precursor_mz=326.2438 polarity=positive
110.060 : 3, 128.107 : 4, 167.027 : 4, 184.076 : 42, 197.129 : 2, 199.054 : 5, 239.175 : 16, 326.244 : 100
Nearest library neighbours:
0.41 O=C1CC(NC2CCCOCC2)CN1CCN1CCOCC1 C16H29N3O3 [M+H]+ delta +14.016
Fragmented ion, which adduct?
[M+H]+
Which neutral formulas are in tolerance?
C17H31N3O3 (-0.1 ppm), C11H32N7O2P (+3.1 ppm), C14H32FN3O4 (-3.6 ppm); 7 CHNOPSFCl formulas within 5 ppm
What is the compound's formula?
C17H31N3O3
Which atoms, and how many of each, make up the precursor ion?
C17H32N3O3+
Interpreted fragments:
239.175 C13H23N2O2+, 128.107 C7H14NO+
In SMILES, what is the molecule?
CC(NC1CC(=O)N(CCN2CCOCC2)C1)C1(C)CCCO1
Instrument:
Orbitrap ID-X
CE:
20% (normalized)
